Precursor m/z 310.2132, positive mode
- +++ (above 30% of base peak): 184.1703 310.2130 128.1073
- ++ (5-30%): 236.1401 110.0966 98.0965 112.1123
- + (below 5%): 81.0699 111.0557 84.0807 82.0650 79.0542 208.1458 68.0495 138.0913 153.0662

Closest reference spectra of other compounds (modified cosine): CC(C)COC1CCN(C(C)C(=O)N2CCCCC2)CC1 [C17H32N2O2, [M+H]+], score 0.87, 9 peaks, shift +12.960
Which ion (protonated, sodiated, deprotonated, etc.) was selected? [M+H]+
MolecularFormula: C16H27N3O3
Structure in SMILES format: Cc1cc(NC(=O)C(C)N2CCC(OCC(C)C)CC2)no1
MS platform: Bruker timsTOF Pro 2
CE: 20/40/60 eV combined
CCS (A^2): 177.7
